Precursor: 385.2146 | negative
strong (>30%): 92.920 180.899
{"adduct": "[M+Cl]-", "formula": "C21H34O4", "instrument": "Orbitrap ID-X", "collision_energy": "NCE 15/20/60 merged"}
